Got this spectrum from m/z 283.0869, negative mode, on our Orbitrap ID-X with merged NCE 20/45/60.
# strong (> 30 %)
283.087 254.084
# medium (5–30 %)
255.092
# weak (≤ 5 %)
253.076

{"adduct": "[M-H]-", "formula": "C19H12N2O", "precursor_ion": "C19H11N2O-", "neutral_losses": "CO (carbon monoxide) to 255.092, CH2O (formaldehyde) to 253.076", "class": "Organoheterocyclic compounds > Indoles and derivatives > Carbazoles", "smiles": "c1ccc2c(c1)[nH]c1cc3c([nH]c4ccccc43)c(C=O)c12", "name": "FICZ"}
